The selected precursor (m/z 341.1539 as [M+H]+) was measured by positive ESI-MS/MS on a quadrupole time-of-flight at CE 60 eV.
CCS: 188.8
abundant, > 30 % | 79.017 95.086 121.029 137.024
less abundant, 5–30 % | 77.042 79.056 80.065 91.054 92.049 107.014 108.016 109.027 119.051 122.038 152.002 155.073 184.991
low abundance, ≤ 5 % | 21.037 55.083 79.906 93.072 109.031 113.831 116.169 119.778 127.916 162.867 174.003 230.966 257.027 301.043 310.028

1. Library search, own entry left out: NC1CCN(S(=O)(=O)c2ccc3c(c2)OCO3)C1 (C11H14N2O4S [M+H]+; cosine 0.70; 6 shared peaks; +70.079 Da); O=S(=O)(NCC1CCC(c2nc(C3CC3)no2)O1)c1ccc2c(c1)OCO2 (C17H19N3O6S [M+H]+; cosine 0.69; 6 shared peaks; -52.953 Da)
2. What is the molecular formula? C16H24N2O4S
3. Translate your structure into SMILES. c1c(S(=O)(=O)NC2CCC(CN(C)C)CC2)ccc2c1OCO2
